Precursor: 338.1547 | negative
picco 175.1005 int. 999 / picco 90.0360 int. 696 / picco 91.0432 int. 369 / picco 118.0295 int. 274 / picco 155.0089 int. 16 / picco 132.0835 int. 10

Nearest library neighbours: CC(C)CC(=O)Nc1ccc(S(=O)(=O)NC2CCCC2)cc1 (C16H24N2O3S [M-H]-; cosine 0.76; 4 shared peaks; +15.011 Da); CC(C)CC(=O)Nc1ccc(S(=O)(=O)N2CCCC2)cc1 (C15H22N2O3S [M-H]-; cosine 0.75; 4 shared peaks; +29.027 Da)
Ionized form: [M-H]-
Predicted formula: C16H25N3O3S
Main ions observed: 175.1005 C11H13NO-; 118.0295 C7H4NO-; 91.0432 C6H5N-; 90.0360 C6H4N-
Which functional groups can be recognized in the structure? amide; tertiary amine; sulfonamide; benzene ring; piperazine
Propose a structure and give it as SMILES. CC(C)CC(=O)Nc1cccc(S(=O)(=O)N2CCN(C)CC2)c1
Instrument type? Bruker timsTOF Pro 2
CE: 60 eV
CCS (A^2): 182.2
